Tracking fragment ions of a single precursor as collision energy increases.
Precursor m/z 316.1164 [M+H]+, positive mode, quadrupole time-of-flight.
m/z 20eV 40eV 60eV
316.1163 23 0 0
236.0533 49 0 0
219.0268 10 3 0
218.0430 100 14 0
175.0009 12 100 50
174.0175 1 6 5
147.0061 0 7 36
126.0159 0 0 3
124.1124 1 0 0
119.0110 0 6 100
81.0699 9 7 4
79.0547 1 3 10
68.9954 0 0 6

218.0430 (C9H7F3NO2+) is most intense at low collision energy but is overtaken by 119.0110 (C5H2F3+) at high collision energy.
What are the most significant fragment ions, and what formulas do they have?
236.0533 C9H9F3NO3+; 218.0430 C9H7F3NO2+; 175.0009 C7H2F3O2+; 147.0061 C6H2F3O+; 119.0110 C5H2F3+
Neutral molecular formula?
C15H16F3NO3
Molecular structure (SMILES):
O=C(c1cc(F)c(F)c(O)c1F)N1CCOCC12CCCC2
